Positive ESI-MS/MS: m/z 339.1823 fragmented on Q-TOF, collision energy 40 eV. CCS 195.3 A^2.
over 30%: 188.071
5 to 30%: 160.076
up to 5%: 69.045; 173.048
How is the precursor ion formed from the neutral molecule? [M+H]+. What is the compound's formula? C19H22N4O2. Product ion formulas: 188.071 C11H10NO2+; 160.076 C10H10NO+. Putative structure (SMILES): c1cc(C(=O)N2CCC(n3ccnc3)CC2)cc2c1NC(=O)C2(C)C.
